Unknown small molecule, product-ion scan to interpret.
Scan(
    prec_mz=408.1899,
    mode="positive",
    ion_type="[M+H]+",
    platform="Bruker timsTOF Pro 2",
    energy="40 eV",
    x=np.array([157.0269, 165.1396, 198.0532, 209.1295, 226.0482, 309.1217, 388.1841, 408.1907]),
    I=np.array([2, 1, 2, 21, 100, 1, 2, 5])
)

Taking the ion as [M+H]+, the neutral mass is 408.1899 - 1.0073 = 407.1826 Da.
Note: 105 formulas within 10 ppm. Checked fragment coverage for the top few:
C14H24F3N9S -0.3 ppm, 100%
C16H22FN9O3 -0.8 ppm, 100%
C21H24F3N3O2 +1.4 ppm, 100%
C18H25F4N3O3 -1.4 ppm, 100%
Fragment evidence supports C21H24F3N3O2 and C14H24F3N9S equally; accepted formula C21H24F3N3O2 at +1.4 ppm with RDBE 10.
Diagnostic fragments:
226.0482 C11H7F3NO+, loss of C10H18N2O
209.1295 C11H17N2O2+, loss of C10H8F3N
Fragment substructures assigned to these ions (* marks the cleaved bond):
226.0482 *C(=O)c1cc2cc(C(F)(F)F)ccc2n1C
209.1295 *C(=O)N1CCCC(N2CCCCC2=O)C1
The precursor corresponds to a C21H24F3N3O2 species with structure Cn1c(C(=O)N2CCCC(N3CCCCC3=O)C2)cc2cc(C(F)(F)F)ccc21.
